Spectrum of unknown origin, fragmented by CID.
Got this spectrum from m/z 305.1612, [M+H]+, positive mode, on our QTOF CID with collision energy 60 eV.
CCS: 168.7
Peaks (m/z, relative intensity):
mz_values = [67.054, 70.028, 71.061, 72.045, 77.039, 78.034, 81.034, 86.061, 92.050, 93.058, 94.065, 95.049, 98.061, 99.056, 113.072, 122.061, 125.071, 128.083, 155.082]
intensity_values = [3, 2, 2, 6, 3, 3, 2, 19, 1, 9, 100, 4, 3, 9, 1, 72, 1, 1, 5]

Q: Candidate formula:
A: C15H20N4O3
Q: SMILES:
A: CCc1nnc(C2CN(Cc3nc(C)ccc3O)CCO2)o1
